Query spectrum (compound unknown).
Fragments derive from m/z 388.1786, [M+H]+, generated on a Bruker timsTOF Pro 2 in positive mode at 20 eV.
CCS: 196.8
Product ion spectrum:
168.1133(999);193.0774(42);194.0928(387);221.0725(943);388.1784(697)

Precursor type [M+H]+; M(neutral) = 388.1786 - 1.0073 = 387.1713 Da.
Of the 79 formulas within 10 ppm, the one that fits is C19H22FN5O3 (+1.7 ppm, RDBE 11).
Can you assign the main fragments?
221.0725 C11H10FN2O2+, loss of C8H13N3O
194.0928 C9H12N3O2+, loss of C10H11FN2O
193.0774 C10H10FN2O+, loss of C9H13N3O2
168.1133 C8H14N3O+, loss of C11H9FN2O2
Conclusion: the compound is Cc1noc(C2CCN(C(=O)NC3CCN(c4ccccc4F)C3=O)CC2)n1, formula C19H22FN5O3.
